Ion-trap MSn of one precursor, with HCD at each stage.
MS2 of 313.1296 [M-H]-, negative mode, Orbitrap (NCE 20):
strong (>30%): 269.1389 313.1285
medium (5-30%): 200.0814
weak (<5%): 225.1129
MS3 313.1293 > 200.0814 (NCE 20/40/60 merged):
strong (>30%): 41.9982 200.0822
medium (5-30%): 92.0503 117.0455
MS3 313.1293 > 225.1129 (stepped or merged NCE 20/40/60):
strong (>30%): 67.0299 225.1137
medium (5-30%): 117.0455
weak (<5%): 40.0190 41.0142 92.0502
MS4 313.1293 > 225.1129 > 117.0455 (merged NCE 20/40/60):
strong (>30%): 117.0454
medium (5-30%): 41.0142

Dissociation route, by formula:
C16H17N4O3- -(C5H7NO2)-> C11H10N3O-
C16H17N4O3- -(C3H4O3)-> C13H13N4- -(C6H8N2)-> C7H5N2-
Which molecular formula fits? C16H18N4O3. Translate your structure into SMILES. c1(C)cc(Nc2ccccc2C(=O)O)nc(N2CCOCC2)n1. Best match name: 2-((6-Methyl-2-morpholin-4-ylpyrimidin-4-yl)amino)benzoic acid.
